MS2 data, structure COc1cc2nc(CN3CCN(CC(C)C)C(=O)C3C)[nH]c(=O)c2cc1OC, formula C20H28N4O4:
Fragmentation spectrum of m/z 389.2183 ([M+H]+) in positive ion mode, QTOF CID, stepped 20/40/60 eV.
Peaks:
strong (>30%): 155.1549 219.0775 361.2241 389.2193
medium (5-30%): 183.1500 189.0669 192.0665 262.1197
Collision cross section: 199.9
